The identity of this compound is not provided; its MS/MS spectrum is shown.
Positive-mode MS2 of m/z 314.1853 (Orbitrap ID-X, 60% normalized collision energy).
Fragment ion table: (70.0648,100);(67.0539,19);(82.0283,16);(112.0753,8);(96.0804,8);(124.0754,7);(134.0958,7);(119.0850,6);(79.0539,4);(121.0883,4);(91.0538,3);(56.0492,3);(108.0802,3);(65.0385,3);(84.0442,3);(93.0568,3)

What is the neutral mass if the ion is [M+H]+? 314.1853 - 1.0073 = 313.1780 Da.
5 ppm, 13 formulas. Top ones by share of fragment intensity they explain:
C13H24ClN7 -0.5 ppm, 82%
C11H20FN9O +1.7 ppm, 100%
C18H23N3O2 -3.2 ppm, 100%
C16H22F3N3 +4.6 ppm, 82%
Rather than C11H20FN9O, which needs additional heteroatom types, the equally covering C18H23N3O2 is selected (-3.2 ppm, RDBE 9).
Top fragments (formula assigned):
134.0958 C9H12N+, loss of C9H12N2O2
124.0754 C7H10NO+, loss of C11H14N2O
121.0883 C8H11N+, loss of C10H13N2O2
119.0850 C9H11+, loss of C9H13N3O2
112.0753 C6H10NO+, loss of C12H14N2O
96.0804 C6H10N+, loss of C12H14N2O2
82.0283 C4H4NO+, loss of C14H20N2O
70.0648 C4H8N+, loss of C14H16N2O2; pyrrolinium (proline/pyrrolidine immonium)
56.0492 C3H6N+, loss of C15H18N2O2
Possible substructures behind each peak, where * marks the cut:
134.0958 *Nc1c(C)cc(C)cc1C
124.0754 *CCC(*)c1cc(C)no1
119.0850 *c1c(C)cc(C)cc1C
112.0753 *CC(*)c1cc(C)no1
Assigned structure Cc1cc(C)c(NC(=O)N2CCCC2c2cc(C)no2)c(C)c1; molecular formula C18H23N3O2.
